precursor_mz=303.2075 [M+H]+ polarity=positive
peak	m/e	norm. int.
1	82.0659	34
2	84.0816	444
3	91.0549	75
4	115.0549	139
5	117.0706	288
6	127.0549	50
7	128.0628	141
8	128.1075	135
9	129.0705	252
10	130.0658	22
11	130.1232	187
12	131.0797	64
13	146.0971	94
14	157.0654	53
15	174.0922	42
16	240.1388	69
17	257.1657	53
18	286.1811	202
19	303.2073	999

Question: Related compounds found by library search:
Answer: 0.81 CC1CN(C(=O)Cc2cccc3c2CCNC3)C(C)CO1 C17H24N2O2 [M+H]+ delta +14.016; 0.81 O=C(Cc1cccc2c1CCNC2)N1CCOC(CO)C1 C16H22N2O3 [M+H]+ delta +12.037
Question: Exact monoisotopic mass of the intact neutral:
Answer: 302.1994
Question: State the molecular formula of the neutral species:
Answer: C18H26N2O2
Question: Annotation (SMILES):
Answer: CCOC1CCCN(C(=O)Cc2cccc3c2CCNC3)C1
Question: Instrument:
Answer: Bruker timsTOF Pro 2
Question: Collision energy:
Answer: stepped 20/40/60 eV
Question: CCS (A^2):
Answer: 175.7
